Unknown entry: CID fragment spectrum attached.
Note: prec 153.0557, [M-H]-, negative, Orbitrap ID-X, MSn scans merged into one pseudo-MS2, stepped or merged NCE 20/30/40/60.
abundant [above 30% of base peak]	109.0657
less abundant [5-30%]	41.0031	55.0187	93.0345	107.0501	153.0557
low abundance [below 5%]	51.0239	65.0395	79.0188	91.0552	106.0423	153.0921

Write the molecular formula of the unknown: C8H10O3. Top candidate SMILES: Cc1oc(=O)c(C)c(O)c1C.
